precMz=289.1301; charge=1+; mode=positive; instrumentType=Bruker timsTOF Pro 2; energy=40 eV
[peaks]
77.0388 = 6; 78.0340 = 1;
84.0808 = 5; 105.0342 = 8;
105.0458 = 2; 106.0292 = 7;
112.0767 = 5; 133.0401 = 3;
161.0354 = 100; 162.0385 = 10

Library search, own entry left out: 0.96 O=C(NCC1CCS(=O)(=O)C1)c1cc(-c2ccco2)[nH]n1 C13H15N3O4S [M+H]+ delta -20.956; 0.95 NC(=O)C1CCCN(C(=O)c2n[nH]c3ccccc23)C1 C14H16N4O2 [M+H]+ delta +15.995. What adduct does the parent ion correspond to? [M+H]+. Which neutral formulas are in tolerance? C14H16N4O3 (+2.0 ppm), C12H18F2N4S (+2.8 ppm), C9H17ClN8O (+5.0 ppm); 29 CHNOPSFCl formulas within 10 ppm. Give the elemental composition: C14H16N4O3. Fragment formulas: 161.0354 C8H5N2O2+; 112.0767 C6H10NO+; 77.0388 C6H5+. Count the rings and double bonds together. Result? 9. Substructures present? amide; piperidine; furan; pyrazole. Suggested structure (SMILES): C1CN(C(=O)c2cc(-c3ccco3)[nH]n2)CCC1C(N)=O.
